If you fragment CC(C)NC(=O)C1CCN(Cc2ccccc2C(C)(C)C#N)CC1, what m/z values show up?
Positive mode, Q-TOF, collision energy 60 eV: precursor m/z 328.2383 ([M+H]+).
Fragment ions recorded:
weak [0-5%]: [89.039,90.047,103.055,156.082]
medium [5-30%]: [82.066,117.058,117.071,118.065,128.063,129.070,130.068,141.071,142.066,157.089]
strong [30-100%]: [91.055,115.055,131.086,143.074,158.097]
Ion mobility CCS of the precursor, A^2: 181.5
